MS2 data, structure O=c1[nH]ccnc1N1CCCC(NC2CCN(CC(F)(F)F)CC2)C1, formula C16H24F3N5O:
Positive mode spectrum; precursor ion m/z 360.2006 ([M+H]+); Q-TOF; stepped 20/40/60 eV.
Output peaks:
97.0406;4|112.0515;2|124.0517;23|136.0513;4|137.0721;4
138.0535;3|149.0725;2|150.0673;30|161.0718;3|166.0851;13
178.0986;100|360.2016;81
